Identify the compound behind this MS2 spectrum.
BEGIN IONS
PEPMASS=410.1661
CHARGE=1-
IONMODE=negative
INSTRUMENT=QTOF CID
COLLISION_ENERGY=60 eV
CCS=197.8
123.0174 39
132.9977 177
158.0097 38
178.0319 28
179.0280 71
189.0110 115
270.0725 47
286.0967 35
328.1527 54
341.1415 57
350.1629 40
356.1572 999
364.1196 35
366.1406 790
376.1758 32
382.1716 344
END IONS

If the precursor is [M-H]-, then M = 410.1661 + 1.0073 = 411.1734 Da.
Formula: C21H25N5O2S, +1.2 ppm, RDBE 12 (one of 114 candidates at 10 ppm).
Candidate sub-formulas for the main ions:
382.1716 C20H24N5OS-, loss of carbon monoxide (CO)
366.1406 C19H20N5OS-, loss of C2H4O
356.1572 C18H22N5OS-, loss of C3H2O
189.0110 C9H5N2OS-, loss of C12H19N3O
132.9977 C7H3NS-, loss of C14H21N4O2
Structural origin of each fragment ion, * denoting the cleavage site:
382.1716 *Nc1cc(C(=O)N2CCC(c3nnc4n3CCCC4)CC2)ccc1SC(*)C
356.1572 *Nc1cc(C(=O)N2CCC(c3nnc4n3CCCC4)CC2)ccc1S*
Match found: C21H25N5O2S / n1nc2n(c1C1CCN(C(=O)c3ccc4c(c3)NC(=O)C(C)S4)CC1)CCCC2
